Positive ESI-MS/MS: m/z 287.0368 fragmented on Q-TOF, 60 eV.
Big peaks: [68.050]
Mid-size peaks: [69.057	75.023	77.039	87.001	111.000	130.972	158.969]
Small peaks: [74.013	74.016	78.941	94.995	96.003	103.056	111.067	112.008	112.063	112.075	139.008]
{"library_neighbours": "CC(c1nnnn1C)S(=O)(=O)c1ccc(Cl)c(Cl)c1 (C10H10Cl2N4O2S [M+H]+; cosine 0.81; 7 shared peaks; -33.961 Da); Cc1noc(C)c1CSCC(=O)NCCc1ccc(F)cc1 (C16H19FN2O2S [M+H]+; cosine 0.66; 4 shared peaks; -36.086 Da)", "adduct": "[M+H]+", "formula": "C10H11ClN4O2S", "fragments": "130.972 C5H4ClS+, 111.000 C6H4Cl+, 77.039 C6H5+", "smiles": "CC(c1nnnn1C)S(=O)(=O)c1cccc(Cl)c1"}
